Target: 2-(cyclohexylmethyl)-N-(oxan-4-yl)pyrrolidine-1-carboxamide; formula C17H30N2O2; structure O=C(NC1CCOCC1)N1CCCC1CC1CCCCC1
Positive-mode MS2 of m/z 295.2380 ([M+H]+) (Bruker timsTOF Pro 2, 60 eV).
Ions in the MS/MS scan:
- Major: 79.055 [C6H7+] 81.070 [C6H9+] 95.086 [C7H11+] 98.061 [C5H8NO+]
- Moderate: 70.066 [C4H8N+] 91.055 [C7H7+] 93.070 [C7H9+] 109.102 [C8H13+]
